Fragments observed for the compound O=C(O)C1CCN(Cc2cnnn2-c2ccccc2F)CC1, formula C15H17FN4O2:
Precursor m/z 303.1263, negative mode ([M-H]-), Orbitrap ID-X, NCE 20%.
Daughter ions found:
128.0707 <100%> C6H10NO2-
303.1245 <93%> C15H16FN4O2-
131.0604 <87%>
157.0759 <78%>
239.1284 <67%> C14H15N4-
283.1181 <43%> C15H15N4O2-
183.0662 <27%> C10H7N4-
117.0449 <27%>
211.1224 <24%>
213.1017 <18%>
134.0402 <17%>
110.0402 <16%>
156.0681 <16%>
143.0603 <15%> C9H7N2-
133.0396 <15%>
130.0652 <13%>
